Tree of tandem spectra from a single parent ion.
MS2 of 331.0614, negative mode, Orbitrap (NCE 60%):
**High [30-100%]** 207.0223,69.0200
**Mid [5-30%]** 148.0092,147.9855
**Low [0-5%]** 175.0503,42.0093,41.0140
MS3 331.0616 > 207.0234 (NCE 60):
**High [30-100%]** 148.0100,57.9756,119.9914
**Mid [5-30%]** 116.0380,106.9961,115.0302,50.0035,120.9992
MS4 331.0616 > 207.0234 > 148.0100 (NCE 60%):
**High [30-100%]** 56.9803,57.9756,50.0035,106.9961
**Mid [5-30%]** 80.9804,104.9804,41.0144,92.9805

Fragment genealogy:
C13H11N6O3S- -(C4H4N4O)-> C9H7N2O2S- -(C2H3O2)-> C7H4N2S-
- Which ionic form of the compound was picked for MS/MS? [M-H]-
- Anyone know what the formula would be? C13H12N6O3S
- 2D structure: COC(=O)c1ccc2nc(NC(=O)CCn3cnnn3)sc2c1
